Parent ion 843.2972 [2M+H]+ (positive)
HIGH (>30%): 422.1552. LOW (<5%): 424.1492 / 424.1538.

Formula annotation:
C23H23N3O3S
Which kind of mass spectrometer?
Bruker timsTOF Pro 2
Energy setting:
20 eV
Collision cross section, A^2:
282.2
